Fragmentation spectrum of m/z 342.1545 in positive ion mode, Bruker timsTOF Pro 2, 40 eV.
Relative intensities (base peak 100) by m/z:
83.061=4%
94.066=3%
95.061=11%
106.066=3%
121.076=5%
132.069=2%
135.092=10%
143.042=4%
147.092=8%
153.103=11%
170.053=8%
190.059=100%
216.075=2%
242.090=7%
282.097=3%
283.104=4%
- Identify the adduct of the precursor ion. [M+H]+
- So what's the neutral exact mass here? 341.1463
- Formula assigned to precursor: C15H19F3N5O+
- Write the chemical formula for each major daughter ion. 242.090 C11H11F3N3+, 190.059 C7H7F3N3+, 153.103 C8H13N2O+, 135.092 C8H11N2+, 95.061 C5H7N2+
- Can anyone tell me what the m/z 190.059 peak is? C7H7F3N3+
- Loss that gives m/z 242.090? C4H8N2O
- So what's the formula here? C15H18F3N5O
- Rings/DBs: 8
- Identify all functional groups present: alcohol; pyrrolidine; pyrazole; pyrimidine; trifluoromethyl
- Can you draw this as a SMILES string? Cc1cc(C(F)(F)F)nc(N2CC(CO)C(c3cnn(C)c3)C2)n1
